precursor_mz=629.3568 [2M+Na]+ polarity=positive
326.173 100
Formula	C18H25NO3
Instrument	Bruker timsTOF Pro 2
Collision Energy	40 eV
Ccs	235.1
